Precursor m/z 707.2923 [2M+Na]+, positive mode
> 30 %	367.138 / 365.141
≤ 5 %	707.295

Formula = C17H24ClFN2O2
Instrument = Bruker timsTOF Pro 2
Collision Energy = 20/40/60 eV combined
Ccs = 256.6
